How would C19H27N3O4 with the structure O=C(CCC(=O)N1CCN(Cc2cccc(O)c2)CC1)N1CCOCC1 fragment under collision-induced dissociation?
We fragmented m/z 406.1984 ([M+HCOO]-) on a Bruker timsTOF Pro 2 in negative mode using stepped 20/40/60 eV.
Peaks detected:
ProductMz,INTENSITY,ion
106.0423,50,
107.0511,24,C7H7O-
191.1190,49,C11H15N2O-
201.1044,22,C12H13N2O-
229.1345,53,C14H17N2O-
245.1297,291,C14H17N2O2-
273.1258,642,C15H17N2O3-
360.1934,1000,C19H26N3O4-
CCS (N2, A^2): 193.7
